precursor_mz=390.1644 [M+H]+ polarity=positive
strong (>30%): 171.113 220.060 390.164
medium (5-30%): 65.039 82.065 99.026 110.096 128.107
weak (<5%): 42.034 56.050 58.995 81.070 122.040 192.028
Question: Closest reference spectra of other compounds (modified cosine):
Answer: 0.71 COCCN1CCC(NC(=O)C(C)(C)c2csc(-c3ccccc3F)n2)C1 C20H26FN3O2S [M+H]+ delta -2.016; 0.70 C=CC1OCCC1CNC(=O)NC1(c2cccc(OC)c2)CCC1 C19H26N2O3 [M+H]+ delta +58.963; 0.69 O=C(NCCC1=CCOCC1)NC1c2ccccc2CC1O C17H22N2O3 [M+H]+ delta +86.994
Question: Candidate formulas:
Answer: C20H24FN3O2S (-0.5 ppm), C14H32ClN3O3S2 (-0.6 ppm), C16H33Cl2NO3S (+3.3 ppm); 49 CHNOPSFCl formulas within 5 ppm
Question: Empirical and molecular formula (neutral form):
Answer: C20H24FN3O2S
Question: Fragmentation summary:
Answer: 220.060 C12H11FNS+, 171.113 C8H15N2O2+, 128.107 C7H14NO+, 110.096 C7H12N+, 82.065 C5H8N+, 65.039 C5H5+
Question: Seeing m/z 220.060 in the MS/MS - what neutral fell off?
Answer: C8H14N2O2
Question: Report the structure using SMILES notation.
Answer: CC(C)(NC(=O)OC1CN2CCC1CC2)c1csc(-c2ccc(F)cc2)n1
Question: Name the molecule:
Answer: Ibiglustat
Question: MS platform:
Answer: Orbitrap ID-X
Question: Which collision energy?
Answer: stepped or merged NCE 20/45/60
